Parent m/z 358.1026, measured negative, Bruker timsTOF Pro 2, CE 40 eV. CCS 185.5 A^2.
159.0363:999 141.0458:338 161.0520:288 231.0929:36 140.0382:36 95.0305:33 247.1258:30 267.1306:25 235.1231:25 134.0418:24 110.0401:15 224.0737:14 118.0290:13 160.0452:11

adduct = [M-H]-
formula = C18H18FN3O2S
smiles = CC(C)c1ccccc1NS(=O)(=O)c1cnn(-c2ccccc2F)c1
